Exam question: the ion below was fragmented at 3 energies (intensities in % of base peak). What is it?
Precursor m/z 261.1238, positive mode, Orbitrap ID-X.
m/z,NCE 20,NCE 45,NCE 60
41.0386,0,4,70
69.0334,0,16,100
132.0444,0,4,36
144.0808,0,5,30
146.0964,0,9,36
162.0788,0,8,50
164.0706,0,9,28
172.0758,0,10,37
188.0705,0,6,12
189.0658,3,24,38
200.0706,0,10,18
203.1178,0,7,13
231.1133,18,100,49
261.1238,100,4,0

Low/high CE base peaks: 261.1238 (C14H17N2O3+) / 69.0334 (C4H5O+).
Adduct	[M+H]+
Fragments	231.1133 C13H15N2O2+, 203.1178 C12H15N2O+, 200.0706 C12H10NO2+, 189.0658 C10H9N2O2+, 188.0705 C11H10NO2+, 172.0758 C11H10NO+, 162.0788 C9H10N2O+, 146.0964 C10H12N+
Formula	C14H16N2O3
Name	3-methyl-N-(2-methyl-1-oxo-2,3-dihydro-1H-isoindol-4-yl)oxetane-3-carboxamide
Smiles	CN1Cc2c(NC(=O)C3(C)COC3)cccc2C1=O
